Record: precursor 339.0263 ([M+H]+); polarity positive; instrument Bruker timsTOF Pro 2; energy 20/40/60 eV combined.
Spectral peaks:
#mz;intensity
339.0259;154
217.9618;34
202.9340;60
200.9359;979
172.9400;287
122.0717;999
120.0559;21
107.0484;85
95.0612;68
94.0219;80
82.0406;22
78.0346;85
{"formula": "C13H12BrFN4O", "smiles": "O=C(NC1(c2nnc[nH]2)CCC1)c1ccc(F)cc1Br"}
